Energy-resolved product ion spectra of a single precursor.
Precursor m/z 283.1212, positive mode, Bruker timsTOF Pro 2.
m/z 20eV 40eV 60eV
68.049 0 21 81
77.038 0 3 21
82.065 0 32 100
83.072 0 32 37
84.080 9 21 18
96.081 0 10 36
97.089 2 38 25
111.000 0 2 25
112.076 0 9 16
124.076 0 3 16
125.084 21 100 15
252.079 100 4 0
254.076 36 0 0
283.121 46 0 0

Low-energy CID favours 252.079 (C13H15ClNO2+), whereas high-energy CID favours 82.065 (C5H8N+).
{"adduct": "[M+H]+", "fragments": "252.079 C13H15ClNO2+; 125.084 C7H11NO+; 124.076 C7H10NO+; 112.076 C6H10NO+; 111.000 C6H4Cl+; 97.089 C6H11N+; 96.081 C6H10N+; 84.080 C5H10N+", "formula": "C14H19ClN2O2", "smiles": "C1(CNC)CCCN1C(=O)COc1ccccc1Cl"}
